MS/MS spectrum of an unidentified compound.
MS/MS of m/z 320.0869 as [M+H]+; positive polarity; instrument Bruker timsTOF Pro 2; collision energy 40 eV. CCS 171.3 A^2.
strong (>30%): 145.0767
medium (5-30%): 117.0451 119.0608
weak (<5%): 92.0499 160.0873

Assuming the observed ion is [M+H]+, M is 320.0869 - 1.0073 = 319.0796 Da.
Mass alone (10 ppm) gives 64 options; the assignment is C15H14FN3O2S, error +1.7 ppm, RDBE 10.
Identify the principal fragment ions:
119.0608 C7H7N2+, loss of C8H8FNO2S
117.0451 C7H5N2+, loss of C8H10FNO2S
Formula C15H14FN3O2S - structure Cc1cccc2nc(CNS(=O)(=O)c3ccc(F)cc3)cn12.
Caveat: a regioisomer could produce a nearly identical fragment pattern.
